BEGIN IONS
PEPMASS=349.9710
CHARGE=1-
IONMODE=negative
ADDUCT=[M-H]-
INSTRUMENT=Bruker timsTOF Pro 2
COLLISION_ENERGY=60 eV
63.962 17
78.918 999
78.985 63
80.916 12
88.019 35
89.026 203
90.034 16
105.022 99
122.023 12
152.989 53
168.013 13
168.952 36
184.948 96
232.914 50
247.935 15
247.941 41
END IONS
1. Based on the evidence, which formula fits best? C11H14BrNO5S
2. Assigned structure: c1(Br)cccc(S(C)(=O)=O)c1NCC(C)(O)C(=O)O
